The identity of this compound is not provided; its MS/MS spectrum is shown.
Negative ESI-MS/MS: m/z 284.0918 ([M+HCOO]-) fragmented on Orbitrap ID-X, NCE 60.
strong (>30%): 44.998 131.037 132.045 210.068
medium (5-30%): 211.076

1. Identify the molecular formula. C15H13NO2
2. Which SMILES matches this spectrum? N#CC(Cc1ccc(O)cc1)c1ccc(O)cc1
